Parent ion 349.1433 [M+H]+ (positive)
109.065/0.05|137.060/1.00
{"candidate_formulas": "C9H23Cl2FN8O (+1.2 ppm), C17H21ClN4O2 (+2.1 ppm), C17H29ClOS2 (+3.4 ppm), C17H26F2OS2 (-9.5 ppm); 83 CHNOPSFCl formulas within 10 ppm", "formula": "C17H21ClN4O2", "fragments": "137.060 C8H9O2+, 109.065 C7H9O+", "name": "5-chloro-N4-{[2-(cyclopentyloxy)-4-methoxyphenyl]methyl}pyrimidine-4,6-diamine", "smiles": "c1(Cl)c(N)ncnc1NCc1ccc(OC)cc1OC1CCCC1", "instrument": "Bruker timsTOF Pro 2", "collision_energy": "40 eV", "ccs": "188.1"}
